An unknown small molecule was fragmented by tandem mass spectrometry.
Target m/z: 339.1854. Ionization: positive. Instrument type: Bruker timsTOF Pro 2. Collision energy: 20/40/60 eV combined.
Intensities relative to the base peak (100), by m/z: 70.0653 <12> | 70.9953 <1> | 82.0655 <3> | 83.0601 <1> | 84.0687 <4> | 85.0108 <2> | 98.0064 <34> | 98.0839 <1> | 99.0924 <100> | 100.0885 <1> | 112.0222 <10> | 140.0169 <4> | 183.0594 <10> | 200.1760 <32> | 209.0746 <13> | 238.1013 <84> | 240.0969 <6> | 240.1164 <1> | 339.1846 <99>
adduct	[M+H]+
neutral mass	338.1776
fragments	238.1013 C11H16N3OS+; 209.0746 C10H13N2OS+; 200.1760 C10H22N3O+; 183.0594 C8H11N2OS+; 112.0222 C5H6NS+; 99.0924 C5H11N2+; 98.0064 C4H4NS+; 70.0653 C4H8N+
formula	C16H26N4O2S
groups	amide, tertiary amine, piperazine, thiazole
smiles	CCC(C)NC(=O)CN1CCN(C(=O)CCc2cncs2)CC1
